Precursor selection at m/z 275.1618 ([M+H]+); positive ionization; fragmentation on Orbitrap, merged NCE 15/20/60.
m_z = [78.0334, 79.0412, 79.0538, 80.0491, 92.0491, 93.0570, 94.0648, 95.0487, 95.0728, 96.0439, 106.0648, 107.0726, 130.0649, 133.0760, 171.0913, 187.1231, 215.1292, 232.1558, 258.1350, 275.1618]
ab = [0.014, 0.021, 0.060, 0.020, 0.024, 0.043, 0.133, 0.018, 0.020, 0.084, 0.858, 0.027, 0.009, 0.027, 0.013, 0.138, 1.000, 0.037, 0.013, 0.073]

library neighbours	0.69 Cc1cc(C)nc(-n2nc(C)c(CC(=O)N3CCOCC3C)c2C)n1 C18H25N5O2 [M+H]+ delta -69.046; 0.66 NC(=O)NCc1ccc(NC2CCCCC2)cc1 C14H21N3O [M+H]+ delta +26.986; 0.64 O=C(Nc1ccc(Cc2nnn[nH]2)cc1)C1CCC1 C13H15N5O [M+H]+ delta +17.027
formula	C13H18N6O
precursor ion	C13H19N6O+
fragments	232.1558 C12H18N5+; 215.1292 C12H15N4+; 106.0648 C7H8N+; 94.0648 C6H8N+; 93.0570 C6H7N+
neutral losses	CHNO (isocyanic acid) to 232.1558
rdbe	8
groups	urea, pyridine
smiles	c1c(C(C)(C)NC(N)=O)nnn1CCc1cccnc1
